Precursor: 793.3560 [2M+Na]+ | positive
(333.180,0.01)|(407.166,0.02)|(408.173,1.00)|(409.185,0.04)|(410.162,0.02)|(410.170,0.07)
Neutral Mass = 385.1824
Formula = C21H27N3O2S
Rdbe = 10
Instrument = Bruker timsTOF Pro 2
Collision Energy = 40 eV
